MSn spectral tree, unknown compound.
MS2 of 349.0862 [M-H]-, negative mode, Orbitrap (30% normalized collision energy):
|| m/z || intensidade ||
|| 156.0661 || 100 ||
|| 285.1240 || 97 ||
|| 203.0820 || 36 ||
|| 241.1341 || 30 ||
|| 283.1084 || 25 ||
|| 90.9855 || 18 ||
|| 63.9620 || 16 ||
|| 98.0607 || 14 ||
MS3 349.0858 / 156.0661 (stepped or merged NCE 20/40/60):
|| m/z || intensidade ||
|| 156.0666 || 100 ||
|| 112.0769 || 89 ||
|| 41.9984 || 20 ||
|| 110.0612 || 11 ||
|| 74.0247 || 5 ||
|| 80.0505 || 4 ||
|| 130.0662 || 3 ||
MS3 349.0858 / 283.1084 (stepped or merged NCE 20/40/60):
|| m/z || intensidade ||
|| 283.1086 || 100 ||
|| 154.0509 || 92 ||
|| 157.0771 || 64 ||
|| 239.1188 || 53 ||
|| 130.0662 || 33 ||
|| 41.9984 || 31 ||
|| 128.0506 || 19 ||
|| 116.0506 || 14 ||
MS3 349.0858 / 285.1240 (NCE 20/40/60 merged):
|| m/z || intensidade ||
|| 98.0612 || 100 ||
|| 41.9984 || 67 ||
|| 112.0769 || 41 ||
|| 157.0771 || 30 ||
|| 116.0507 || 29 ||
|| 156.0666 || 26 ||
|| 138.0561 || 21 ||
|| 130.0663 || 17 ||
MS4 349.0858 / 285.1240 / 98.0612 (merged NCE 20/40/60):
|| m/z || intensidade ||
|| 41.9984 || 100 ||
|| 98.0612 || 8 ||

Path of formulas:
C16H17N2O5S-, minus C9H7NO2S gives C7H10NO3-
C16H17N2O5S-, minus H2O2S gives C16H15N2O3-
C16H17N2O5S-, minus O2S gives C16H17N2O3-, minus C11H9NO2 gives C5H8NO-
Formula: C16H18N2O5S
Smiles: O=C(NC(Cc1c[nH]c2ccccc12)C(=O)O)C1CCS(=O)(=O)C1
